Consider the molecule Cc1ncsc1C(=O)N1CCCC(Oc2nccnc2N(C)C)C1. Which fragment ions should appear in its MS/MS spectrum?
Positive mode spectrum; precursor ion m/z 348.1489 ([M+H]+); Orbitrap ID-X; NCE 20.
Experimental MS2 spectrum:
high, > 30 % | 209.0743 [C10H13N2OS+] 270.1212
mid, 5–30 % | 84.0806 [C5H10N+] 126.0007 [C5H4NOS+] 348.1481 [C16H22N5O2S+]
low, ≤ 5 % | 140.0817 [C6H10N3O+] 250.1149
